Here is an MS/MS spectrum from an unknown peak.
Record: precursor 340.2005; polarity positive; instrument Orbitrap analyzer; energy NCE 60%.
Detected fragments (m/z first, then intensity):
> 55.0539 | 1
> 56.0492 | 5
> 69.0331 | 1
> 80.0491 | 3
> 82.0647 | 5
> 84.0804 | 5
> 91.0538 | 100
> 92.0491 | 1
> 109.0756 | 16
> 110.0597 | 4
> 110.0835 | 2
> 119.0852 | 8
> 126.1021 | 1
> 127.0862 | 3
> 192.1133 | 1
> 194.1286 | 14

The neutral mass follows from [M+H]+ as 340.2005 - 1.0073 = 339.1932 Da.
How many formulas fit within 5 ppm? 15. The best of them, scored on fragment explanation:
C13H22FN9O +0.3 ppm, 99%
C15H26ClN7 -1.8 ppm, 95%
C18H24F3N3 +2.9 ppm, 87%
C16H21N9 +3.6 ppm, 87%
C20H25N3O2 -4.3 ppm, 99%
Candidate C20H25N3O2 preferred (-4.3 ppm, RDBE 10); candidates such as C13H22FN9O achieve the same coverage only with more heteroatom kinds.
Identify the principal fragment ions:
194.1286 C10H16N3O+, loss of C10H10O
119.0852 C9H11+, loss of C11H15N3O2
109.0756 C6H9N2+, loss of C14H17NO2
91.0538 C7H7+, loss of C13H19N3O2; benzyl/tropylium
84.0804 C5H10N+, loss of C15H16N2O2; tetrahydropyridinium (piperidine type)
82.0647 C5H8N+, loss of C15H18N2O2
56.0492 C3H6N+, loss of C17H20N2O2
Proposed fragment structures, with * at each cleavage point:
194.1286 *N1CCC(c2nnc(C3CC3)o2)CC1
119.0852 *C(CC)c1ccccc1
91.0538 *C(*)c1ccccc1
84.0804 *C1CCN(*)CC1
ID: CCC(C(=O)N1CCC(c2nnc(C3CC3)o2)CC1)c1ccccc1  FORMULA: C20H25N3O2
